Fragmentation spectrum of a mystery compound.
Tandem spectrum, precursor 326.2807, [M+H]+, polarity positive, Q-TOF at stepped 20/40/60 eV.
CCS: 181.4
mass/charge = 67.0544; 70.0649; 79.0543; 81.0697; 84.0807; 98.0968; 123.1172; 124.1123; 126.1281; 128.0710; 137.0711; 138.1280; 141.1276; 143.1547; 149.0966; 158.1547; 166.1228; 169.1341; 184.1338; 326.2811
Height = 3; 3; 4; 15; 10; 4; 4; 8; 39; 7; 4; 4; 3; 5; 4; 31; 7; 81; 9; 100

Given [M+H]+, one obtains M = 326.2807 - 1.0073 = 325.2734 Da.
5 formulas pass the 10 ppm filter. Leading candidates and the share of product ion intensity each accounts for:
C18H35N3O2 +1.5 ppm, 95%
C11H32FN9O +6.3 ppm, 15%
C16H34F3N3 +9.0 ppm, 2%
C14H31N9 +9.8 ppm, 39%
The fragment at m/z 158.1547 argues against C14H31N9, since only C18H35N3O2 gives a fit, namely C9H20NO+.
Highest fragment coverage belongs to C18H35N3O2, which deviates by +1.5 ppm and has RDBE 3.
Interpreting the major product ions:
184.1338 C10H18NO2+, loss of C8H18N2
169.1341 C9H17N2O+, loss of C9H19NO
166.1228 C10H16NO+, loss of C8H20N2O
158.1547 C9H20NO+, loss of C9H16N2O
128.0710 C6H10NO2+, loss of C12H26N2
126.1281 C8H16N+, loss of C10H20N2O2
124.1123 C8H14N+, loss of C10H22N2O2
84.0807 C5H10N+, loss of C13H26N2O2; tetrahydropyridinium (piperidine type)
81.0697 C6H9+, loss of C12H27N3O2
Pieces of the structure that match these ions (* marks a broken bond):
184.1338 *C(=O)N1CCCC1(CO)CC(C)C
169.1341 *C(=O)NC1CCN(CCC)CC1
166.1228 *CC1(CC(C)C)CCCN1C(*)=O
158.1547 *N1CCCC1(CO)CC(C)C
The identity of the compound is CCCN1CCC(NC(=O)N2CCCC2(CO)CC(C)C)CC1, formula C18H35N3O2.
